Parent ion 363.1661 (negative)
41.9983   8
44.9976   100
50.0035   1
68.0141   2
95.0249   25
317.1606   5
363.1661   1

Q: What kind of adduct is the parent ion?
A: [M+HCOO]-
Q: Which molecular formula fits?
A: C16H22N4O3
Q: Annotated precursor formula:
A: C17H23N4O5-
Q: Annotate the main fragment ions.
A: 317.1606 C16H21N4O3-, 95.0249 C4H3N2O-, 41.9983 CNO-
Q: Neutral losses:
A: CH2O2 (formic acid from the adduct) to 317.1606
Q: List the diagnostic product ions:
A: 41.9983 = cyanate
Q: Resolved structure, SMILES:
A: CN1CC(C(=O)NC2CCC(Oc3ncccn3)CC2)CC1=O
Q: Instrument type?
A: Orbitrap ID-X, MSn scans merged into one pseudo-MS2
Q: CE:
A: NCE 15/20/40/60 merged
